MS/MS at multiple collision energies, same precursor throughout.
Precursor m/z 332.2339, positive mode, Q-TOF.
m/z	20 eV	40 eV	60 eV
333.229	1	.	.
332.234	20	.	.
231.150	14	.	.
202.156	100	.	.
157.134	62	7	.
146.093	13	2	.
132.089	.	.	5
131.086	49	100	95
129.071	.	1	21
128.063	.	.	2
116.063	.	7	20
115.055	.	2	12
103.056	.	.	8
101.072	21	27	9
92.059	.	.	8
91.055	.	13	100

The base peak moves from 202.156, C9H20N3O2+, at the lowest energy to 91.055, C7H7+, at the highest.
{"adduct": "[M+H]+", "formula": "C19H29N3O2", "smiles": "CN(CC(=O)NC1CCCc2ccccc21)CC(=O)NC(C)(C)C"}
